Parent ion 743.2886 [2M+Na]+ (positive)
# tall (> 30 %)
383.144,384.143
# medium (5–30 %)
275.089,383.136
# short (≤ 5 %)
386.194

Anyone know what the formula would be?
C19H24N2O3S
What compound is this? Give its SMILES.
O=S(=O)(Cc1ccccc1)NCC1CN(Cc2ccccc2)CCO1
Instrument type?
Bruker timsTOF Pro 2
Collision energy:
40 eV
CCS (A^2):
267.9
